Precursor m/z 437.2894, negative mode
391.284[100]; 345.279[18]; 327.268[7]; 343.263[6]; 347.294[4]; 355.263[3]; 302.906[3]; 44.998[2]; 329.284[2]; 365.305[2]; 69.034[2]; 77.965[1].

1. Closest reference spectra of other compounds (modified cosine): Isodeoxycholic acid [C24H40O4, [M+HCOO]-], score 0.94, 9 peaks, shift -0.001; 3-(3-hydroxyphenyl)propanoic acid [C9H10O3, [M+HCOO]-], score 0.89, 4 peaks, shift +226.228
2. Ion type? [M+HCOO]-
3. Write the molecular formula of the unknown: C24H40O4
4. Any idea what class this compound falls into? Steroids and steroid derivatives / Bile acids, alcohols and derivatives
5. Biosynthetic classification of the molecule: Terpenoids > Steroids > Cholane steroids
6. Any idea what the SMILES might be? CC(CCC(=O)O)C1CCC2C3CCC4CC(O)CCC4(C)C3CC(O)C12C
7. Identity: Deoxycholic acid
8. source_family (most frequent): Hominidae
9. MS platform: Orbitrap ID-X
10. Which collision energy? merged NCE 15/20/60
